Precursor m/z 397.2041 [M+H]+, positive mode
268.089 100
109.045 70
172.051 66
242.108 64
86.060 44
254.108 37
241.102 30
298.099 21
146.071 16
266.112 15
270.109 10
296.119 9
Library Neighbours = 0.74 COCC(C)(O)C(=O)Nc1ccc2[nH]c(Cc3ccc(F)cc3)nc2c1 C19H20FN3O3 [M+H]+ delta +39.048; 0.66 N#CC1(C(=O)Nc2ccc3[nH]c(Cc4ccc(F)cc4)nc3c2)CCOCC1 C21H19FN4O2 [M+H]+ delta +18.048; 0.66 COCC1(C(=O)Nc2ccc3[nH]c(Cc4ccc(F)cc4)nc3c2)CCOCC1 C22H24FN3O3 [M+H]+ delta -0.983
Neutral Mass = 396.1962
Candidate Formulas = C22H25FN4O2 (+1.7 ppm), C17H25F5N4O (+5.0 ppm), C19H31F3O3S (+5.6 ppm), C19H35ClFO3P (-7.1 ppm); 79 CHNOPSFCl formulas within 10 ppm
Formula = C22H25FN4O2
Fragments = 298.099 C16H13FN3O2+; 268.089 C15H11FN3O+; 254.108 C15H13FN3+; 242.108 C14H13FN3+; 172.051 C9H6N3O+; 146.071 C8H8N3+; 109.045 C7H6F+; 86.060 C4H8NO+
Groups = amide; tertiary amine; benzene ring; morpholine; imidazole; aryl fluoride
Smiles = CC(C)N1CCOC(C(=O)Nc2ccc3[nH]c(Cc4ccccc4F)nc3c2)C1
Instrument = Bruker timsTOF Pro 2
Collision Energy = 60 eV
Ccs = 211.0
